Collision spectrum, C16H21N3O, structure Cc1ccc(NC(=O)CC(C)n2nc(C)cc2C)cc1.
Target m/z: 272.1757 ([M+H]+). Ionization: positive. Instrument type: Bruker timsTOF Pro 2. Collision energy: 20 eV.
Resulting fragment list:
Big peaks: m/z 165.1030 [C9H13N2O+] 176.1079 [C11H14NO+] 97.0762 [C5H9N2+]
Mid-size peaks: m/z 272.1761 [C16H22N3O+]
Small peaks: m/z 108.0812 [C7H10N+] 134.0605 [C8H8NO+] 69.0338 [C4H5O+] 123.0920 [C7H11N2+] 158.0968 [C11H12N+]
